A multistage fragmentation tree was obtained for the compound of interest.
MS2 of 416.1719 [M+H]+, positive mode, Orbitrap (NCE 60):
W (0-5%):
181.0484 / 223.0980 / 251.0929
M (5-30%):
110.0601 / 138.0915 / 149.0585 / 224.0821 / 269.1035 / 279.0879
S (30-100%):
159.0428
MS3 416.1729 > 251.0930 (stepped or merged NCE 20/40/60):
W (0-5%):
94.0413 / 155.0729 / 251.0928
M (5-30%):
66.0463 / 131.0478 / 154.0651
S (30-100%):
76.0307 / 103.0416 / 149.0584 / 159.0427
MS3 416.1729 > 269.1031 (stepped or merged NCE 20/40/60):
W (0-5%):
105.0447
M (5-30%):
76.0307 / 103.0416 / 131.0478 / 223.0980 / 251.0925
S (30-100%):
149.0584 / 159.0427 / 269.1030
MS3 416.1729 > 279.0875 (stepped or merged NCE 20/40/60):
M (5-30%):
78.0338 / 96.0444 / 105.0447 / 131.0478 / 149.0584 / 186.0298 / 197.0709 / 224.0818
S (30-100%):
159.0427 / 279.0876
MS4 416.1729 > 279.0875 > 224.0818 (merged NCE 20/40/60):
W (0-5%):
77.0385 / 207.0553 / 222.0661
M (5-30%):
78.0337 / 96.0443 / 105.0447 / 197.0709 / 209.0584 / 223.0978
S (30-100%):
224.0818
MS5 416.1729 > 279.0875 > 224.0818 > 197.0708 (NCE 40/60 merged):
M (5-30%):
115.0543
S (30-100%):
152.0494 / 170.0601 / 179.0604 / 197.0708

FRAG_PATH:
C23H22N5O3+ -(C9H11NO2)-> C14H11N4O+
C23H22N5O3+ -(C9H9NO)-> C14H13N4O2+
C23H22N5O3+ -(C8H11NO)-> C15H11N4O2+ -(C2HNO)-> C13H10N3O+ -(CHN)-> C12H9N2O+
From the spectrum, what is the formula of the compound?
C23H21N5O3
SMILES:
CCOc1ccc(NC(=O)Cc2nnc3ccc(C(=O)Nc4ccccc4)cn23)cc1
Which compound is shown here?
3-{[(4-ETHOXYPHENYL)CARBAMOYL]METHYL}-N-PHENYL-[1,2,4]TRIAZOLO[4,3-A]PYRIDINE-6-CARBOXAMIDE
